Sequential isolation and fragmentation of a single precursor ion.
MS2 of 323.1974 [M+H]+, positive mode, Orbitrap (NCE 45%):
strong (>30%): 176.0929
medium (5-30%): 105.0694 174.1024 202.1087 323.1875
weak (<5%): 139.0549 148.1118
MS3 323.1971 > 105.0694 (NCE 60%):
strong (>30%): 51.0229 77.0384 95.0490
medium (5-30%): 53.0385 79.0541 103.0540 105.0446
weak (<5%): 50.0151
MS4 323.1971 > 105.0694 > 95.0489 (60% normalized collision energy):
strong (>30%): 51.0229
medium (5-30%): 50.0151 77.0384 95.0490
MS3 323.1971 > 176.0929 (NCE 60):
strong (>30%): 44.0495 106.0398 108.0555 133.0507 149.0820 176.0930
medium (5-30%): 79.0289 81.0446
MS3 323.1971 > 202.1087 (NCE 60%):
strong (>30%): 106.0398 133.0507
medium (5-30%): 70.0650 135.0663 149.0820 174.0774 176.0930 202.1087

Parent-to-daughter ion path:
C18H23N6+ -(C10H14N6)-> C8H9+
C18H23N6+ -(C10H13N)-> C8H10N5+
C18H23N6+ -(C8H11N)-> C10H12N5+
What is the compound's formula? C18H22N6. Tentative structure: Cn1cnc2c(N3CCN(CCc4ccccc4)CC3)ncnc21.
